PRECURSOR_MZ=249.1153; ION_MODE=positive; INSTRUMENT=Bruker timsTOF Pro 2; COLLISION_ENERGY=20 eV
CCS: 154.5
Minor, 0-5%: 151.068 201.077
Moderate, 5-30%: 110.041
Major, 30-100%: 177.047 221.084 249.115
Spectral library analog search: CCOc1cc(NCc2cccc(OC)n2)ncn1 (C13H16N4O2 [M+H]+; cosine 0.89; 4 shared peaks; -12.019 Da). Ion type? [M+H]+. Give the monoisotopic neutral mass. 248.1073. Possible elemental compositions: C14H17ClN2 (0.0 ppm), C12H13FN4O (+2.8 ppm), C12H21FS2 (+4.6 ppm), C6H15F3N4O3 (-6.5 ppm); 14 CHNOPSFCl formulas within 10 ppm. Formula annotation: C12H13FN4O. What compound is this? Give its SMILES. CCOc1cc(NCc2ncccc2F)ncn1.
